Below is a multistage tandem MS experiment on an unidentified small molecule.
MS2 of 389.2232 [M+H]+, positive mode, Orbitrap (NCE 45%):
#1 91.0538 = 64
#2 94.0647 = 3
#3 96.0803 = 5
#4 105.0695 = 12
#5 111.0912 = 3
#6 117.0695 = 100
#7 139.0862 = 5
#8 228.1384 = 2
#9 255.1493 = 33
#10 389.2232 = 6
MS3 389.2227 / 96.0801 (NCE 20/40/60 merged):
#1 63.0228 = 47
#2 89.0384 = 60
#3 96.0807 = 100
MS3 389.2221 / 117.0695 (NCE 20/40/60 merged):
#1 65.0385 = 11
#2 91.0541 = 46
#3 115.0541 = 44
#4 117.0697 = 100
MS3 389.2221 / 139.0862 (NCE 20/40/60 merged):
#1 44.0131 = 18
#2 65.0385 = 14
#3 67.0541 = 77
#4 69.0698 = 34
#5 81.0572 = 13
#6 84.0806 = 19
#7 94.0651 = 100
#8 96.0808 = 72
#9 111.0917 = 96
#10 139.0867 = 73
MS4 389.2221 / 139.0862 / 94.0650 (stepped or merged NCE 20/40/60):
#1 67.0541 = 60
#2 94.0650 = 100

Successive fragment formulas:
C25H29N2O2+, minus C19H19NO2 gives C6H10N+
C25H29N2O2+, minus C16H20N2O2 gives C9H9+
C25H29N2O2+, minus C18H18O gives C7H11N2O+, minus CH3NO gives C6H8N+
Formula: C25H28N2O2
Smiles: c1ccc(CC2COC(C3(C4=NC(Cc5ccccc5)CO4)CCCC3)=N2)cc1
